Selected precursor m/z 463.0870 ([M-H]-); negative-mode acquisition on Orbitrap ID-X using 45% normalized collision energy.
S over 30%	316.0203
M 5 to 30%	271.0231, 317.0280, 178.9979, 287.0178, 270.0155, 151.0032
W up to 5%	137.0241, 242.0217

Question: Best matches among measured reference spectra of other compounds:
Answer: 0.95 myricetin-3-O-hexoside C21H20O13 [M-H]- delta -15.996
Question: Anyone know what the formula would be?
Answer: C21H20O12
Question: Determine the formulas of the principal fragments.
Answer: 317.0280 C15H9O8-, 316.0203 C15H8O8-, 287.0178 C14H7O7-, 271.0231 C14H7O6-, 270.0155 C14H6O6-
Question: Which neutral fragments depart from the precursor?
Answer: C6H10O4 (an anhydro-deoxyhexose) to 317.0280
Question: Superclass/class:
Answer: Phenylpropanoids and polyketides > Flavonoids > Flavonoid glycosides
Question: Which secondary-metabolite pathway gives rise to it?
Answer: Shikimates and Phenylpropanoids; Flavonoids
Question: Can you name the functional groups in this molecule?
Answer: phenol, alcohol, glycoside, benzene ring
Question: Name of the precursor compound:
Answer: Myricitrin
Question: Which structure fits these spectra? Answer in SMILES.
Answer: CC1OC(Oc2c(-c3cc(O)c(O)c(O)c3)oc3cc(O)cc(O)c3c2=O)C(O)C(O)C1O
